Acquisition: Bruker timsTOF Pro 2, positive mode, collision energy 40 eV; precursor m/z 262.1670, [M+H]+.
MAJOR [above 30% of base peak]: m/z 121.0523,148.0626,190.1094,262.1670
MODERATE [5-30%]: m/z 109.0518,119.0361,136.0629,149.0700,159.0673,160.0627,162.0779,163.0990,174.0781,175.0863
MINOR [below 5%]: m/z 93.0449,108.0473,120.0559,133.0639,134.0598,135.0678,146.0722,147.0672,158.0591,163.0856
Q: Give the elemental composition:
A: C13H19N5O
Q: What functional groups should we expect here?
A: aniline nitrogen, morpholine, pyrazole, pyrimidine
Q: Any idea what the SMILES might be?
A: C1(CC)CN(c2ncnc3[nH]ncc23)CC(CC)O1
Q: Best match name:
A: 2,6-diethyl-4-{1H-pyrazolo[3,4-d]pyrimidin-4-yl}morpholine
